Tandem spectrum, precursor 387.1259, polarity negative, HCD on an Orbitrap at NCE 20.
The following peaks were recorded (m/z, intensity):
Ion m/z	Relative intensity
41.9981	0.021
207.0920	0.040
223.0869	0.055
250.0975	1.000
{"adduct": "[M-H]-", "formula": "C22H17FN4O2", "smiles": "O=C(Nc1ccccc1F)NC1N=C(c2ccccc2)c2ccccc2NC1=O"}
